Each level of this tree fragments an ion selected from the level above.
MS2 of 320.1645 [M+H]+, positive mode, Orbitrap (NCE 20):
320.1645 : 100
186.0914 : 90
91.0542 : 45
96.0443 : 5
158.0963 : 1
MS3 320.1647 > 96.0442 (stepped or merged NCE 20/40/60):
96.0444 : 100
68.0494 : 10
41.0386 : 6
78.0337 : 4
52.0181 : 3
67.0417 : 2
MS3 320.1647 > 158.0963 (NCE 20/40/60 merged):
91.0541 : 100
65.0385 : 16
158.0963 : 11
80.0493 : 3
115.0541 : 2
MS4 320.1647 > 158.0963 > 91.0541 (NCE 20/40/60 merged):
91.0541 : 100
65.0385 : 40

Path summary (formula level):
C21H22NO2+ -(C16H16O)-> C5H6NO+
C21H22NO2+ -(C10H10O2)-> C11H12N+ -(C4H5N)-> C7H7+
Candidate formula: C21H21NO2
Predicted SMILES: COc1cccc(C2CC3C(=O)C=CC2N3Cc2ccccc2)c1
